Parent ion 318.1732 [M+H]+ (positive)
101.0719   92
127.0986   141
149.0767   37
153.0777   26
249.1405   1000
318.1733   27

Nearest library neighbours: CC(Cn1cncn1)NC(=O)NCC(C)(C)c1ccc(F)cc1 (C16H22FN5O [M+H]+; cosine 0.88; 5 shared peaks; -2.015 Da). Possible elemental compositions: C18H24ClN3 (+0.2 ppm), C16H20FN5O (+2.3 ppm), C15H24FNO5 (+6.5 ppm), C9H25FN5O4P (+9.8 ppm); 23 CHNOPSFCl formulas within 10 ppm. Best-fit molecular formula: C16H20FN5O. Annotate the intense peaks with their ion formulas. 249.1405 C14H18FN2O+; 149.0767 C10H10F+; 127.0986 C5H11N4+; 101.0719 C4H9N2O+. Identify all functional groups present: urea; benzene ring; aryl fluoride. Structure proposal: CC(Cn1cncn1)NC(=O)NCC1(c2cccc(F)c2)CC1. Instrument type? Bruker timsTOF Pro 2. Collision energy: 20 eV. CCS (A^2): 168.7.
